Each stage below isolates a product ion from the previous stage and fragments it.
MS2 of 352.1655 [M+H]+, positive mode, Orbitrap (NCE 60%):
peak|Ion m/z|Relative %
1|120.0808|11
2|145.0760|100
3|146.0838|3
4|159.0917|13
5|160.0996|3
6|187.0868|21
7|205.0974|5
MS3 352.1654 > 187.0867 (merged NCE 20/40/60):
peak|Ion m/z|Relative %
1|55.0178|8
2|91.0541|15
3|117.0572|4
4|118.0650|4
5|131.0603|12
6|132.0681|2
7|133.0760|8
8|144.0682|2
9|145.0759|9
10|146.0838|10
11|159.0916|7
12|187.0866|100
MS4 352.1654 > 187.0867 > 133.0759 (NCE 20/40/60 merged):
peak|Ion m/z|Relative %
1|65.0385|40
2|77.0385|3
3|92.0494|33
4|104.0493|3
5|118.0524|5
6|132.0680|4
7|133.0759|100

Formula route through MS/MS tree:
C20H22N3O3+ -(C9H11NO2)-> C11H11N2O+ -(C3H2O)-> C8H9N2+
Formula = C20H21N3O3
Smiles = Cn1cnc2cc(CCC(=O)NC(Cc3ccccc3)C(=O)O)ccc21
